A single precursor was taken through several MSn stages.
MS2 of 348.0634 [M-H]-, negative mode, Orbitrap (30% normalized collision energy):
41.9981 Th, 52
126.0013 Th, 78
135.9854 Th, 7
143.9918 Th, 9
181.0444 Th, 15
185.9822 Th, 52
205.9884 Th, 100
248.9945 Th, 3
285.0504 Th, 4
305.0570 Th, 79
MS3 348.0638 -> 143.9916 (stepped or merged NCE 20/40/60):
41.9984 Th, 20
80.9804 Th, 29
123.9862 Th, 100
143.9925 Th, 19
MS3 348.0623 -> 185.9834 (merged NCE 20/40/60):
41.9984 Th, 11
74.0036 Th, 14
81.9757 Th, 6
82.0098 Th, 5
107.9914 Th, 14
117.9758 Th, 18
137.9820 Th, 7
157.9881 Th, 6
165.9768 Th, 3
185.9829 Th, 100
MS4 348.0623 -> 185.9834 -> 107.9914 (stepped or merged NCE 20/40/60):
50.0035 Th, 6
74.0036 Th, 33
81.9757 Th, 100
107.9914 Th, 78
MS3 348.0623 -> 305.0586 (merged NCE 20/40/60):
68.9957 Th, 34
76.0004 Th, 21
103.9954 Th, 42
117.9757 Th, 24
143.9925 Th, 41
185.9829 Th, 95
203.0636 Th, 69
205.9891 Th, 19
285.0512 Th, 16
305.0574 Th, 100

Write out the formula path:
C13H13F3N3O3S- -(C6H11FN2O2)-> C7H2F2NOS- -(C2F2O)-> C5H2NS-
C13H13F3N3O3S- -(CHNO)-> C12H12F3N2O2S-
FORMULA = C13H14F3N3O3S
SMILES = c1csc(C(=O)NC2(C(F)(F)F)NC(=O)N(CC(C)C)C2=O)c1
